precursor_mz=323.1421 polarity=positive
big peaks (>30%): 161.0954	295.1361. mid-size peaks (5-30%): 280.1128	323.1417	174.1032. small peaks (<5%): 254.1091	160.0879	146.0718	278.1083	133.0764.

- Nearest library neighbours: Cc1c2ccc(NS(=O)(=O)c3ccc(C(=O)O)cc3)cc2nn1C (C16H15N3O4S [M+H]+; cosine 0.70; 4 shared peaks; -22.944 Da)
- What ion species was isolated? [M+H]+
- Molecular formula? C17H15FN6
- Key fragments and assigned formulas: 280.1128 C16H13FN4+
- Note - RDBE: 13
- SMILES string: Cc1ccc(NCc2cc(C#N)ccc2F)cc1-n1nnnc1C
- Known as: 4-fluoro-3-({[4-methyl-3-(5-methyl-1H-1,2,3,4-tetrazol-1-yl)phenyl]amino}methyl)benzonitrile
- Instrument: Bruker timsTOF Pro 2
- CE: 20 eV
- Collision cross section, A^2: 172.8
